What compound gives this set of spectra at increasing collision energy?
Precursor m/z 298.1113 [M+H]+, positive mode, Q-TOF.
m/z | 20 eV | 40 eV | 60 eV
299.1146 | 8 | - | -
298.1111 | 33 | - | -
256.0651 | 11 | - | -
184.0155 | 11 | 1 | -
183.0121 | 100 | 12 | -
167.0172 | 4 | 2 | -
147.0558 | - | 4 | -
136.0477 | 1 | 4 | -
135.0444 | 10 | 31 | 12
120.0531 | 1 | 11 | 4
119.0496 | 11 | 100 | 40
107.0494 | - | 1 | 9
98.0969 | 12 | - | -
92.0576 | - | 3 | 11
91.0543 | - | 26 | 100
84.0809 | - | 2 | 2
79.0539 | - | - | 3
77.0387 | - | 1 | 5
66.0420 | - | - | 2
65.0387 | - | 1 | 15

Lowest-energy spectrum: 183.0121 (C8H7O3S+) on top. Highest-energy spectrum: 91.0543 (C7H7+) on top.
{"formula": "C14H19NO4S", "smiles": "CCC1CN(S(=O)(=O)c2ccc3c(c2)CCO3)CCO1"}
